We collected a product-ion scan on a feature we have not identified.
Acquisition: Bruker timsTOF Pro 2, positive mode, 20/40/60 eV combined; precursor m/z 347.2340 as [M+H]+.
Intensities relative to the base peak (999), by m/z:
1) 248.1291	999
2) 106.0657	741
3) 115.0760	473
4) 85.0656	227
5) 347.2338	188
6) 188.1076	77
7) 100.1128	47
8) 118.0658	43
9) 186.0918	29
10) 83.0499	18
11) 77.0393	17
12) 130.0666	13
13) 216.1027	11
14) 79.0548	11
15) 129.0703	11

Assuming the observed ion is [M+H]+, M is 347.2340 - 1.0073 = 346.2267 Da.
Formula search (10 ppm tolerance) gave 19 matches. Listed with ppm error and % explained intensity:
C13H30N8OS +1.1 ppm, 76%
C20H30N2O3 +3.1 ppm, 100%
C18H32F2N2S +3.7 ppm, 67%
C14H31N6O2P +6.1 ppm, 93%
C13H27FN8O2 +7.6 ppm, 94%
On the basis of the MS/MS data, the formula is C20H30N2O3 (+3.1 ppm; 7 rings and double bonds).
Key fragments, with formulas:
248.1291 C14H18NO3+, loss of C6H13N
188.1076 C12H14NO+, loss of C8H17NO2
118.0658 C8H8N+, loss of C12H23NO3
115.0760 C6H11O2+, loss of C14H20N2O
106.0657 C7H8N+, loss of C13H23NO3
100.1128 C6H14N+, loss of C14H17NO3
85.0656 C5H9O+, loss of C15H22N2O2
Bond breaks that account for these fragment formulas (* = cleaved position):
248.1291 *Cc1ccc(NC(=O)C2(OC)CCOCC2)cc1
115.0760 *C1(OC)CCOCC1
106.0657 *Cc1ccc(N*)cc1
100.1128 *N1CCCC(C)C1
Annotation: C1(OC)(C(=O)Nc2ccc(CN3CCCC(C)C3)cc2)CCOCC1, C20H30N2O3
